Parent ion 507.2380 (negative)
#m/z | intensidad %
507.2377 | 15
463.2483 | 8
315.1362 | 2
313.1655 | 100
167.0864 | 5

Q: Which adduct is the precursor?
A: [M-H]-
Q: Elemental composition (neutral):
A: C31H32N4O3
Q: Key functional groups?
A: carboxylic acid; amide; aniline nitrogen; benzene ring; imidazole
Q: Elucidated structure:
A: Cc1cc(Cn2cnc3c2CC(C(=O)O)N(C(=O)C(c2ccccc2)c2ccccc2)C3)ccc1N(C)C
Q: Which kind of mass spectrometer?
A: Orbitrap ID-X
Q: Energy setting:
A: NCE 20%
